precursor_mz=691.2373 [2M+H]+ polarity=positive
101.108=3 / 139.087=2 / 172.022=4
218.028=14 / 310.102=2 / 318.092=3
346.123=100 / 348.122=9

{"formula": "C17H19N3O3S", "smiles": "CNC1CCN(C(=O)CN2c3cccc4cccc(c34)S2(=O)=O)C1", "instrument": "Bruker timsTOF Pro 2", "collision_energy": "stepped 20/40/60 eV", "ccs": "246.0"}
